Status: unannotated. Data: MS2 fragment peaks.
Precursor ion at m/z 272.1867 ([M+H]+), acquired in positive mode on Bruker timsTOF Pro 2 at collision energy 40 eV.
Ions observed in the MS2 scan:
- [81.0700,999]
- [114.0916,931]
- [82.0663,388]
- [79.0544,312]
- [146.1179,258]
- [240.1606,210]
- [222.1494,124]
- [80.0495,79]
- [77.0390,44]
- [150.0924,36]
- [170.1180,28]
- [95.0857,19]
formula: C14H25NO4
groups: amide; alcohol; methoxy; pyrrolidine
smiles: COCC1CC(OC)CN1C(=O)C1CCC(O)CC1
